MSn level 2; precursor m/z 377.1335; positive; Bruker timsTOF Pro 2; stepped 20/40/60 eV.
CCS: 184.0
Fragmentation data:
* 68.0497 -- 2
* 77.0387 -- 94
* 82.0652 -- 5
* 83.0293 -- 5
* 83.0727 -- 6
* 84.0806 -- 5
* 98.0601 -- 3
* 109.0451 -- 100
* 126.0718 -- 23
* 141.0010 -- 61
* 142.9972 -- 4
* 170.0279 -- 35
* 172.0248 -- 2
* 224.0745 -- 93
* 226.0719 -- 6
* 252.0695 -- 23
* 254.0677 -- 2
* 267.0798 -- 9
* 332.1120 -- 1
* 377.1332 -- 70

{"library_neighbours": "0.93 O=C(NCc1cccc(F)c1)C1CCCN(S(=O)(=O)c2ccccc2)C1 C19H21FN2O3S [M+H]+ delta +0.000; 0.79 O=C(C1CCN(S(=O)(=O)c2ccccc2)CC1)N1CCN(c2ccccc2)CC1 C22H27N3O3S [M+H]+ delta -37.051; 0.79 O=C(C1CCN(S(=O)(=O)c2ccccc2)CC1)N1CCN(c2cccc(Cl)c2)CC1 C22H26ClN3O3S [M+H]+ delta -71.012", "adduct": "[M+H]+", "neutral_mass": "376.1257", "formula": "C19H21FN2O3S", "precursor_ion": "C19H22FN2O3S+", "fragments": "224.0745 C11H14NO2S+, 109.0451 C7H6F+, 77.0387 C6H5+", "diagnostic_ions": "109.0451 = fluorobenzyl, 84.0806 = tetrahydropyridinium (piperidine type), 77.0387 = phenyl", "smiles": "c1(F)ccccc1CNC(=O)C1CCCN(S(=O)(=O)c2ccccc2)C1"}
